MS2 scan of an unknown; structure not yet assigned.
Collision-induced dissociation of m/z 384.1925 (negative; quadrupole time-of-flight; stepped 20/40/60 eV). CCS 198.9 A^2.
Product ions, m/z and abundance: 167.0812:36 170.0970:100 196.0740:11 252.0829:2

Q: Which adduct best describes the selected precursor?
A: [M+HCOO]-
Q: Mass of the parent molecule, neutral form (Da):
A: 339.1947
Q: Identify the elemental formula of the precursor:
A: C21H26N3O4-
Q: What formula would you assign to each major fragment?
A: 170.0970 C12H12N-; 167.0812 C8H11N2O2-
Q: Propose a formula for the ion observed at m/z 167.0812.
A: C8H11N2O2-
Q: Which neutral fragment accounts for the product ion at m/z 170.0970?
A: C9H14N2O4
Q: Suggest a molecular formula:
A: C20H25N3O2
Q: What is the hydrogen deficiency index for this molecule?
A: 10
Q: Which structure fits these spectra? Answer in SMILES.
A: Cc1nc2ccccc2c(C)c1CC(=O)N(CC(N)=O)C1CCCC1
